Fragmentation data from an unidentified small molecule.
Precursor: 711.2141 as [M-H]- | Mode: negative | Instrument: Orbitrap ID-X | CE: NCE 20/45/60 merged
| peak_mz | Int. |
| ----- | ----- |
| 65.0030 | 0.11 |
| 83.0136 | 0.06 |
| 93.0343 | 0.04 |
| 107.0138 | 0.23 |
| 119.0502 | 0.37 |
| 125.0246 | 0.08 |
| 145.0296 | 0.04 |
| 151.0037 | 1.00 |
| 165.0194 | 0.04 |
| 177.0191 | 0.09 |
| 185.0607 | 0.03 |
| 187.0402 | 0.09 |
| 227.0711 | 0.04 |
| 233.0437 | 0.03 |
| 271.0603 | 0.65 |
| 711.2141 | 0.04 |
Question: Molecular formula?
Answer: C32H40O18
Question: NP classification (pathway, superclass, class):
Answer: Shikimates and Phenylpropanoids > Flavonoids > Flavanones
Question: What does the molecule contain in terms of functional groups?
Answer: ketone; phenol; alcohol; glycoside; benzene ring
Question: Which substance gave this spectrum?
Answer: Theaflavanoside II
Question: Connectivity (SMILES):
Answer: CC1OC(OC2C(Oc3cc(O)c4c(c3)OC(c3ccc(O)cc3)CC4=O)OC(COC3OCC(O)C(O)C3O)C(O)C2O)C(O)C(O)C1O
